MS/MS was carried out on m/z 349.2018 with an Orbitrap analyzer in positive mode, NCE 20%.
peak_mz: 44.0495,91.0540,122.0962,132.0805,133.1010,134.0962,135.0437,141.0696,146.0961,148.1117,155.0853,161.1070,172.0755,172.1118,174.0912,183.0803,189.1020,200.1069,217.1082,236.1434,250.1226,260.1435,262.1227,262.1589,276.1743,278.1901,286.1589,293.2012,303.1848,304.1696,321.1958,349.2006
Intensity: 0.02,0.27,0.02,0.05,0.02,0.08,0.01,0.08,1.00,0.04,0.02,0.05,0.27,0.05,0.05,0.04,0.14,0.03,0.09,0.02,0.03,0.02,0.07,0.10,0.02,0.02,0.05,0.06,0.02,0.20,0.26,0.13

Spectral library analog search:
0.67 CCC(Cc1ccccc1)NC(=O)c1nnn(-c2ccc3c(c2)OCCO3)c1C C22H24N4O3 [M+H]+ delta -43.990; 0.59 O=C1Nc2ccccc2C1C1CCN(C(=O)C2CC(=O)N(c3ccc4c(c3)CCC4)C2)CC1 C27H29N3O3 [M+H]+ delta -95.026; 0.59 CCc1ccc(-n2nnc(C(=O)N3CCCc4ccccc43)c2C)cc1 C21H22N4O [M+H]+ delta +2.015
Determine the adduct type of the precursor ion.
[M+H]+
Neutral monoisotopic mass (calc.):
348.1950
What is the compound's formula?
C21H24N4O
What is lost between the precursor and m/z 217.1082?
C10H12
Characteristic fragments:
91.0540 = benzyl/tropylium
Canonical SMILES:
Cc1ccc(-n2cc(C(=O)NC(C)CCc3ccccc3)nn2)cc1C
